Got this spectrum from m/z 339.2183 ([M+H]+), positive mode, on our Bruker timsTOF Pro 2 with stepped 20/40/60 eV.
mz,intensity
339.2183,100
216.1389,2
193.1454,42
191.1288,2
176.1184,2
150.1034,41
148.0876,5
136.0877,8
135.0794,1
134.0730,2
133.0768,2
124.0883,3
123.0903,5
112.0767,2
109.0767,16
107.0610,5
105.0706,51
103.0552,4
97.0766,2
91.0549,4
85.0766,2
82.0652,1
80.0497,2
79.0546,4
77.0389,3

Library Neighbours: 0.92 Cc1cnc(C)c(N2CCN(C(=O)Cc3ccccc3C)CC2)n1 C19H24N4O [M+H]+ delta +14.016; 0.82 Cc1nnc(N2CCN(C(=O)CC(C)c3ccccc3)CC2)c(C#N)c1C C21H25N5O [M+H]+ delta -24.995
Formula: C20H26N4O
Fragments: 193.1454 C10H17N4+, 150.1034 C8H12N3+, 136.0877 C7H10N3+, 109.0767 C6H9N2+, 105.0706 C8H9+
Groups: amide, benzene ring, piperazine
Name: 1-[4-(3,6-dimethylpyrazin-2-yl)piperazin-1-yl]-3-phenylbutan-1-one
Smiles: Cc1cnc(C)c(N2CCN(C(=O)CC(C)c3ccccc3)CC2)n1
